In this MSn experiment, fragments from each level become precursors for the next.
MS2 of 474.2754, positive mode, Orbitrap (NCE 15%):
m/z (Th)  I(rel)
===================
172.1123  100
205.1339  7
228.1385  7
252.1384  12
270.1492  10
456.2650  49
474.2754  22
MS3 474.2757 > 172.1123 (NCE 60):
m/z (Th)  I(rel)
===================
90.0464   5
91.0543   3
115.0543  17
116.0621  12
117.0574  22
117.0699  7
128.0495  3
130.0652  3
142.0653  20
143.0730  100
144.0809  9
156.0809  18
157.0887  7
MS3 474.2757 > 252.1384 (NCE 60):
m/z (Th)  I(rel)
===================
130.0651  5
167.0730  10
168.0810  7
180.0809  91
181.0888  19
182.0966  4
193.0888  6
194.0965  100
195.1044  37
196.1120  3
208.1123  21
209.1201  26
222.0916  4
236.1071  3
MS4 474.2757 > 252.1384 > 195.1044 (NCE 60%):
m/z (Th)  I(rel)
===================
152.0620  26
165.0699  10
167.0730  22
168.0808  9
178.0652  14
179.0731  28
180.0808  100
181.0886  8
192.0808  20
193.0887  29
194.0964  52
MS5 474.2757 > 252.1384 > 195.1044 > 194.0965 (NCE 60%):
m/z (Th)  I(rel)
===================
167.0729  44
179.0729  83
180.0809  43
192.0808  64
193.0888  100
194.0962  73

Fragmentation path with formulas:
C29H36N3O3+ -(C17H22N2O3)-> C12H14N+
C29H36N3O3+ -(C12H18N2O2)-> C17H18NO+ -(C3H5O)-> C14H13N+ -(H)-> C14H12N+
Which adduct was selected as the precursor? [M+H]+. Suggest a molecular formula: C29H35N3O3. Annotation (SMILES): CCc1cccc2c3c([nH]c12)C(CC)(CC(=O)NCC1CC(=O)N(Cc2ccccc2)C1)OCC3.
